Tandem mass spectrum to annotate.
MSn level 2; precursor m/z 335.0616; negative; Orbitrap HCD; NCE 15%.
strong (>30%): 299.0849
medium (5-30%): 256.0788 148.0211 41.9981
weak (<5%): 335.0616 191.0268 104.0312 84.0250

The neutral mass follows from [M+Cl]- as 335.0616 - 34.9694 = 300.0922 Da.
Candidate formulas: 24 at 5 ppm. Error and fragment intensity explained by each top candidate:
C13H14F2N2O4 +0.1 ppm, 100%
C8H15ClF2N6O2 +3.0 ppm, 100%
C7H15F2N6O3P +3.6 ppm, 100%
C10H15F3N2O5 -3.7 ppm, 97%
C16H13FN2O3 +3.9 ppm, 97%
Tied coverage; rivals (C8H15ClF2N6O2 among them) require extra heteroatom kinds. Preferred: C13H14F2N2O4, +0.1 ppm, RDBE 7.
How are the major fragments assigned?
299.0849 C13H13F2N2O4-, loss of hydrogen chloride (ClH)
256.0788 C12H12F2NO3-, loss of CH2ClNO
148.0211 C5H4F2NO2-, loss of C8H10ClNO2
104.0312 C4H4F2N-, loss of C9H10ClNO4
41.9981 CNO-, loss of C12H14ClF2NO3; cyanate
Possible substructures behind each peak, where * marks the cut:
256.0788 *C(F)(F)C1(O)CN(C(=O)OCc2ccccc2)C1
Candidate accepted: NC(=O)C(F)(F)C1(O)CN(C(=O)OCc2ccccc2)C1, C13H14F2N2O4.
